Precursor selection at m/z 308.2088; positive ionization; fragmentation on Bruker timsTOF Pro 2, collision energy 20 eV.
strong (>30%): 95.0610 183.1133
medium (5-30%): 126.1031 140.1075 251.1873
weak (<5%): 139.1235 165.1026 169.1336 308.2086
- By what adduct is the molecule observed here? [M+H]+
- How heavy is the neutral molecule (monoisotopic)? 307.2008
- Fragment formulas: 183.1133 C9H15N2O2+; 126.1031 C6H12N3+; 95.0610 C5H7N2+
- Deduce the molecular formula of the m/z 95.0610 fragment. C5H7N2+
- For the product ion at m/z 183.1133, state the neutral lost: C6H11N3
- So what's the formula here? C15H25N5O2
- Determine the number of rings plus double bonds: 6
- Groups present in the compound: lactam; urea; pyrazole
- Elucidated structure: N(CCN1CCCCCC1=O)C(=O)N(C)Cc1cnn(C)c1
